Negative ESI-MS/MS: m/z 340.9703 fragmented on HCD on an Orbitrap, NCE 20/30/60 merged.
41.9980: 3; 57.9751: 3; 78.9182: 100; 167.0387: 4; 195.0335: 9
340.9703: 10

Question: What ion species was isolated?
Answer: [M-H]-
Question: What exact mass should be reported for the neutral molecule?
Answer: 341.9786
Question: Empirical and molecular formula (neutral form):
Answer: C11H11BrN4O2S
Question: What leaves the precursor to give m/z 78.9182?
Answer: C11H10N4O2S
Question: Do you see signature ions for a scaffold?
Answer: 78.9182 = bromide, 41.9980 = cyanate
Question: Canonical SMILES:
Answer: Cc1nnc(N2CC(NC(=O)c3ccc(Br)o3)C2)s1
